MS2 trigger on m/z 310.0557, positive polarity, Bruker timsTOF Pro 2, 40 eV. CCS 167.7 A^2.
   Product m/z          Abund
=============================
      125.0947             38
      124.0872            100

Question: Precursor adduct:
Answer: [M+H]+
Question: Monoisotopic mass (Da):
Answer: 309.0477
Question: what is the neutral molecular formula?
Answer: C13H16BrN3O
Question: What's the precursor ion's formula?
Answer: C13H17BrN3O+
Question: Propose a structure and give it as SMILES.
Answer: CCc1nnc(COc2ccc(Br)cc2C)n1C
Question: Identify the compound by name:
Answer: 3-[(4-bromo-2-methylphenoxy)methyl]-5-ethyl-4-methyl-4H-1,2,4-triazole
